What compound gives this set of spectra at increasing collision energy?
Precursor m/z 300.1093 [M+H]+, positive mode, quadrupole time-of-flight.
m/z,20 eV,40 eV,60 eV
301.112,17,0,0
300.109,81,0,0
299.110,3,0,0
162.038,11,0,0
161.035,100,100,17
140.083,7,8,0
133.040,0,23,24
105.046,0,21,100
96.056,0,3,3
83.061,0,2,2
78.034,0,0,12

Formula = C14H13N5O3
Name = 4-[3-(6-oxopiperidin-3-yl)-1,2,4-oxadiazol-5-yl]-2,3-dihydro-1H-1,3-benzodiazol-2-one
Smiles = O=C1CCC(c2noc(-c3cccc4[nH]c(=O)[nH]c34)n2)CN1
